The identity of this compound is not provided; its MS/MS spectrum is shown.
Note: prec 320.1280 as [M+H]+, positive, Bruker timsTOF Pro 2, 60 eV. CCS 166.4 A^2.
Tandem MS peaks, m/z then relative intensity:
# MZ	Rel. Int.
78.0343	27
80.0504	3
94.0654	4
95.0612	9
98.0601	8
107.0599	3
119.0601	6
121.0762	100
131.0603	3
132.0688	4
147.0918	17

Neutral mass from [M+H]+: 320.1280 - 1.0073 = 319.1207 Da.
Neutral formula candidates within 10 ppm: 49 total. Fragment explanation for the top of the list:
C10H15F2N7O3 +0.9 ppm, 100%
C15H18ClN5O +2.3 ppm, 100%
C13H17N7OS -2.5 ppm, 100%
C15H18ClN5O and C10H15F2N7O3 explain the fragments about equally well. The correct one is C15H18ClN5O (+2.3 ppm, RDBE 9).
Product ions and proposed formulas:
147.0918 C9H11N2+, loss of C6H8ClN3O
121.0762 C7H9N2+, loss of C8H10ClN3O
119.0601 C7H7N2+, loss of C8H12ClN3O
98.0601 C5H8NO+, loss of C10H11ClN4
95.0612 C5H7N2+, loss of C10H12ClN3O
94.0654 C6H8N+, loss of C9H11ClN4O
78.0343 C5H4N+, loss of C10H15ClN4O
Everything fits O=C(CCn1cc(Cl)cn1)N1CCN(c2ccccn2)CC1, a C15H18ClN5O molecule.
